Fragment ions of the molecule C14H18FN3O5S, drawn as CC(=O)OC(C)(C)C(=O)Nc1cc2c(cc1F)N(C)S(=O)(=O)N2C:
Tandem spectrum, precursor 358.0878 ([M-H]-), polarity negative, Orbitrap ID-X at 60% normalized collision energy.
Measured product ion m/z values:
strong (>30%): 166.077 151.054 59.013
medium (5-30%): 158.035 131.048 130.040 212.081
